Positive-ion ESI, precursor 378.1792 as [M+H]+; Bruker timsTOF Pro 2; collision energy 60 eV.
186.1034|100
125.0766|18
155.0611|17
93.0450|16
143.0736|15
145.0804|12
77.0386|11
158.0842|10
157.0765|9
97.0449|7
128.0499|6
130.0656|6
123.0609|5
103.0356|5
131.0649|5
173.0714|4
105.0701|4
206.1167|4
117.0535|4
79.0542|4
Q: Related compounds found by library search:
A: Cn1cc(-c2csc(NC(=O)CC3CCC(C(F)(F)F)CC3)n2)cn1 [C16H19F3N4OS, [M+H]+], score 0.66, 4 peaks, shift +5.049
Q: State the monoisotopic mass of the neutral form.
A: 377.1715
Q: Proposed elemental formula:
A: C20H22F3N3O
Q: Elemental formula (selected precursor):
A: C20H23F3N3O+
Q: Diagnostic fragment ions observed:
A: 77.0386 = phenyl
Q: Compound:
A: N-methyl-N-(6-phenylpyridazin-3-yl)-2-[4-(trifluoromethyl)cyclohexyl]acetamide
Q: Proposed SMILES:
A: CN(C(=O)CC1CCC(C(F)(F)F)CC1)c1ccc(-c2ccccc2)nn1
